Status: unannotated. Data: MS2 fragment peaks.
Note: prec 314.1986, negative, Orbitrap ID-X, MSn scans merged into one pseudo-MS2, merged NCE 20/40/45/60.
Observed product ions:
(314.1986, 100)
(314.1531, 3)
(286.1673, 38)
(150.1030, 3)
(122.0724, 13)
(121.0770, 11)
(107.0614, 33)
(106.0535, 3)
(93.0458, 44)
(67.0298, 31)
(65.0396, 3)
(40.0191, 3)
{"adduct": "[M-H]-", "neutral_losses": "C2H4 (ethylene) to 286.1673", "formula": "C17H25N5O", "groups": "alcohol; secondary amine; pyrazole", "name": "rac-(1R,2R)-2-{[(5-cyclobutyl-1H-pyrazol-3-yl)methyl]amino}-4-[(1H-pyrazol-1-yl)methyl]cyclopentan-1-ol", "smiles": "OC1CC(Cn2cccn2)CC1NCc1cc(C2CCC2)[nH]n1"}
